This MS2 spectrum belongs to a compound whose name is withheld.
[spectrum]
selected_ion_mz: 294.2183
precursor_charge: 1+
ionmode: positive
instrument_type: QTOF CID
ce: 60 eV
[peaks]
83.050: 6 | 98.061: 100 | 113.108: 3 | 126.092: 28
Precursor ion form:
[M+H]+
Monoisotopic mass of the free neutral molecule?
293.2103
Proposed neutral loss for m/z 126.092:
C9H16N2O
Deduce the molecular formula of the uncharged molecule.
C16H27N3O2
double_bond_equivalents:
5
Molecular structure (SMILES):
CC1CC1C(=O)N1CCN(CCNC(=O)C2CCC2)CC1
